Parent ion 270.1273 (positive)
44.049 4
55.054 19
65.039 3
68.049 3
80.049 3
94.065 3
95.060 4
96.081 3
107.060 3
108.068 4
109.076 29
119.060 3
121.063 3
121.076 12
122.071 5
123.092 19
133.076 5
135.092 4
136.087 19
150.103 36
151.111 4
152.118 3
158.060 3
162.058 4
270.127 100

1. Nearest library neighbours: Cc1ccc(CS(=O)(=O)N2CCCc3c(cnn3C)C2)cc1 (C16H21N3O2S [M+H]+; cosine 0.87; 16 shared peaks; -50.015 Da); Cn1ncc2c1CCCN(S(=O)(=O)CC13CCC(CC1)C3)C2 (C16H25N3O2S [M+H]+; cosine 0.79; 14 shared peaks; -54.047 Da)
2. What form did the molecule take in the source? [M+H]+
3. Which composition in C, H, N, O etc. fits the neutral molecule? C12H19N3O2S
4. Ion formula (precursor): C12H20N3O2S+
5. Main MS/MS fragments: 150.103 C8H12N3+; 109.076 C6H9N2+; 55.054 C4H7+
6. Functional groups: sulfonamide, pyrazole
7. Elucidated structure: C=CCCS(=O)(=O)N1CCCc2c(cnn2C)C1
8. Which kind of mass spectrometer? Orbitrap ID-X, MSn scans merged into one pseudo-MS2
9. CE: stepped or merged NCE 20/40/45/60
